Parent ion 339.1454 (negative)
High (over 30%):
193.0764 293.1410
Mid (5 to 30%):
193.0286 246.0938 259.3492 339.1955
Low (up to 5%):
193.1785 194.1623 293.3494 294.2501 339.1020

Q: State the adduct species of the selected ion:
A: [M+HCOO]-
Q: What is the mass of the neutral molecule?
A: 294.1481
Q: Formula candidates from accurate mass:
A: C17H18N4O (-2.9 ppm), C14H27FOS2 (-5.2 ppm), C14H19FN4O2 (-6.8 ppm); 20 CHNOPSFCl formulas within 10 ppm
Q: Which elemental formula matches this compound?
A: C17H18N4O
Q: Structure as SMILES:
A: N(CC)C(=O)NCc1ccc(-n2cnc3ccccc32)cc1
Q: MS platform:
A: Bruker timsTOF Pro 2
Q: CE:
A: 20 eV
Q: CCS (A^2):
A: 201.1
